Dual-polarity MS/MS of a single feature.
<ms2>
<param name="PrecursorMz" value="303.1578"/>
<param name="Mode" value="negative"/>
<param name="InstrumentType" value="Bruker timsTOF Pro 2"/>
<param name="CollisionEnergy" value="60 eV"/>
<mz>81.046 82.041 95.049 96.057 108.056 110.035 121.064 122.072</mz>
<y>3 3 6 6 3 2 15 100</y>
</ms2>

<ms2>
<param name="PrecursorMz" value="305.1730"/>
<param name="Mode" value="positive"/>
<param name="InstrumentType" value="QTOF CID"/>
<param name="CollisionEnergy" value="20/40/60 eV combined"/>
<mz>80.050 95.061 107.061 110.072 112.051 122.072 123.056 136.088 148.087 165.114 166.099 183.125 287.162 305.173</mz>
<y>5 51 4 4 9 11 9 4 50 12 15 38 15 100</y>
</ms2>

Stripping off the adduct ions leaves 304.1651 from 303.1578 as [M-H]-; 304.1657 from 305.1730 as [M+H]+.
Question: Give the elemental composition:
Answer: C14H20N6O2
Question: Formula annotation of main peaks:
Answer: from the [M+H]+ precursor, 287.162 C14H19N6O+; 183.125 C8H15N4O+; 166.099 C8H12N3O+; 148.087 C8H10N3+; 95.061 C5H7N2+
Question: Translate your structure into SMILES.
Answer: Cc1n[nH]c(C2CCC(CNC(=O)Cn3nccc3C)O2)n1
Question: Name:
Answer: N-{[(2R,5S)-5-(3-methyl-1H-1,2,4-triazol-5-yl)oxolan-2-yl]methyl}-2-(5-methyl-1H-pyrazol-1-yl)acetamide
